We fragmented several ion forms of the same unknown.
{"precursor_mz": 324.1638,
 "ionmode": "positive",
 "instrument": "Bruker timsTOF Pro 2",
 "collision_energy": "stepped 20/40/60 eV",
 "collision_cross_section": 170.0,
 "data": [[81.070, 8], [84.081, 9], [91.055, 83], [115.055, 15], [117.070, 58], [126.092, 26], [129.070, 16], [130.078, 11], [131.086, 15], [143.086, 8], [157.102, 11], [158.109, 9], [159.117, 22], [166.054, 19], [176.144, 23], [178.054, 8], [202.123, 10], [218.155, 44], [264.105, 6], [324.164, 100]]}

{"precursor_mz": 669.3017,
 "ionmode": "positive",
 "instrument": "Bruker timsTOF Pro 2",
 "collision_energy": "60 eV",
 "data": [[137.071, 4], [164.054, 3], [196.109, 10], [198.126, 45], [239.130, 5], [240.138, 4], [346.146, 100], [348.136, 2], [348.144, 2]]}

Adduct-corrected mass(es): 323.1565 from 324.1638 as [M+H]+; 323.1562 from 669.3017 as [2M+Na]+.
{"formula": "C17H25NO3S", "fragments": "from the [M+H]+ precursor, 218.155 C14H20NO+, 176.144 C12H18N+, 126.092 C7H12NO+, 117.070 C9H9+, 91.055 C7H7+", "smiles": "c1cccc(CC2CCCCN2C(=O)CS(=O)(=O)C(C)C)c1"}
